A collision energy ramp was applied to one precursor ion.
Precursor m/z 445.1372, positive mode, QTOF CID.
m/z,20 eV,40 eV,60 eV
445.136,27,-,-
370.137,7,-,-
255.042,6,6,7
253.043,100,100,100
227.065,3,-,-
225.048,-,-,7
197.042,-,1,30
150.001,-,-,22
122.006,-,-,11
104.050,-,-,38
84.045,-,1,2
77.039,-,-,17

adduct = [M+H]+
fragments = 253.043 C14H9N2OS+; 122.006 C6H4NS+; 77.039 C6H5+
formula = C21H24N4O3S2
smiles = CS(=O)(=O)N1CCC(CNC(=O)c2cn(-c3ccccc3)nc2-c2cccs2)CC1
